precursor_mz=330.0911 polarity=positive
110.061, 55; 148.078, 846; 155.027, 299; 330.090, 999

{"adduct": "[M+H]+", "neutral_mass": "329.0830", "candidate_formulas": "C15H17ClFNO4 (+2.5 ppm), C11H10F3N7O2 (-3.0 ppm), C14H12FN7S (-6.3 ppm), C12H17ClN5O2P (+9.1 ppm); 70 CHNOPSFCl formulas within 10 ppm", "formula": "C15H17ClFNO4", "groups": "carboxylic acid; amide; methoxy; benzene ring; pyrrolidine; aryl chloride", "smiles": "COc1ccc(Cl)cc1CC(=O)N1CCC(CF)(C(=O)O)C1", "instrument": "Bruker timsTOF Pro 2", "collision_energy": "20 eV", "ccs": "173.0"}
